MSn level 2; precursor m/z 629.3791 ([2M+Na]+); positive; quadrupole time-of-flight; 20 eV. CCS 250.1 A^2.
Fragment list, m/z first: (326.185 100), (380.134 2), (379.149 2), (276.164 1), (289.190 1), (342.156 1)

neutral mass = 303.1947
formula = C17H25N3O2
fragments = 326.185 C17H25N3NaO2+
groups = amide, pyrazole
smiles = Cc1c(C2OCCC2NC(=O)C2=CCCCCC2)cnn1C
